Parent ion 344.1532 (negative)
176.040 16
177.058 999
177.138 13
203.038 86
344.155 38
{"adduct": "[M-H]-", "candidate_formulas": "C17H20FN5O2 (+1.1 ppm), C16H27NO5S (-1.5 ppm), C18H29Cl2NO (-6.2 ppm), C11H25ClFN5O4 (+7.4 ppm); 47 CHNOPSFCl formulas within 10 ppm", "formula": "C17H20FN5O2", "precursor_ion": "C17H19FN5O2-", "fragments": "203.038 C9H4FN4O-; 177.058 C8H6FN4-", "name": "N-[3-(2-fluorophenyl)-1H-1,2,4-triazol-5-yl]-3-methyl-2-(2-oxopyrrolidin-1-yl)butanamide", "smiles": "CC(C)C(C(=O)Nc1nc(-c2ccccc2F)n[nH]1)N1CCCC1=O", "instrument": "Bruker timsTOF Pro 2", "collision_energy": "40 eV", "ccs": "188.0"}
